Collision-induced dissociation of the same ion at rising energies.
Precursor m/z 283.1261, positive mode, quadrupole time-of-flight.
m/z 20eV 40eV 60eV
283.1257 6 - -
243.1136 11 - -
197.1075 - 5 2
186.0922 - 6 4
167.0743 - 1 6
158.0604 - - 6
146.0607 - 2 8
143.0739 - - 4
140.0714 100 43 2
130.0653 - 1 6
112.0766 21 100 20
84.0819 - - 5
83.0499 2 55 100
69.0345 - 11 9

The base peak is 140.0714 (C7H10NO2+) when the collision energy is low and 83.0499 (C5H7O+) when it is high.
Ionization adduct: [M+H]+. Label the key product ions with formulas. 243.1136 C14H15N2O2+; 140.0714 C7H10NO2+; 112.0766 C6H10NO+; 83.0499 C5H7O+; 69.0345 C4H5O+. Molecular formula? C14H16F2N2O2. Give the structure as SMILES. CC1(C(=O)Nc2ccccc2C(F)F)CCNC(=O)C1.
